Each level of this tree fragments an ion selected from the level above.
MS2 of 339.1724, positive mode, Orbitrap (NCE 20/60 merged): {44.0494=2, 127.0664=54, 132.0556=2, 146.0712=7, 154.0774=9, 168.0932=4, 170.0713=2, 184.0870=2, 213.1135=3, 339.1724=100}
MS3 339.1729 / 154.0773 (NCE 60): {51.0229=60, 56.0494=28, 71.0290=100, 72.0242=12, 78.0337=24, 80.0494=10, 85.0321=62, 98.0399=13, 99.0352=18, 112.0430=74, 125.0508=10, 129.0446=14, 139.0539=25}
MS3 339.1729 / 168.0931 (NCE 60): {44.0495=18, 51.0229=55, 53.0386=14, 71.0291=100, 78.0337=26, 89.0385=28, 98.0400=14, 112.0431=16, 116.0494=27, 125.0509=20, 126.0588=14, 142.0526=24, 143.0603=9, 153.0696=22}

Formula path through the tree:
C18H20FN6+, minus C11H11N3 gives C7H9FN3+
C18H20FN6+, minus C10H9N3 gives C8H11FN3+
{"adduct": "[M+H]+", "formula": "C18H19FN6", "smiles": "CCc1ncnc(N2CC3CN(c4ccc(C#N)nc4)CC3C2)c1F"}
